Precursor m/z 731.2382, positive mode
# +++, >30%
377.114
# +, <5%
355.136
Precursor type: [2M+Na]+
Neutral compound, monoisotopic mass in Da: 354.1249
Candidate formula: C16H22N2O5S
Instrument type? Bruker timsTOF Pro 2
Collision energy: 20/40/60 eV combined
Collision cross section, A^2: 242.3
